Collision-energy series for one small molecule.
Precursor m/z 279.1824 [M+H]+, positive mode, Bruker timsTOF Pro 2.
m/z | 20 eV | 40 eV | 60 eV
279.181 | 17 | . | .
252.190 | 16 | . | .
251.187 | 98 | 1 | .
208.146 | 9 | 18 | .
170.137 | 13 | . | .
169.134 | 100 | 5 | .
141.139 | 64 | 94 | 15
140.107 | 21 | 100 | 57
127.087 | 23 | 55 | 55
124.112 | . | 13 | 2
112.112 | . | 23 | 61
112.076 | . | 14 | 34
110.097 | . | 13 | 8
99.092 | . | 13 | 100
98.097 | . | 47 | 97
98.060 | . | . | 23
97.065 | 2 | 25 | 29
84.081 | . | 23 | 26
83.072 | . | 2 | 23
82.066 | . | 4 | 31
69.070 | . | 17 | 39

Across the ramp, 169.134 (C9H17N2O+) is the base peak at the low end and 99.092 (C5H11N2+) at the high end.
fragments	251.187 C13H23N4O+; 208.146 C11H18N3O+; 169.134 C9H17N2O+; 141.139 C8H17N2+; 140.107 C8H14NO+; 127.087 C6H11N2O+; 124.112 C8H14N+; 112.112 C7H14N+
formula	C14H22N4O2
name	4-[(5-cyclopropyl-1,2,4-oxadiazol-3-yl)methyl]-3-methyl-3-propylpiperazin-2-one
smiles	CCCC1(C)C(=O)NCCN1Cc1noc(C2CC2)n1
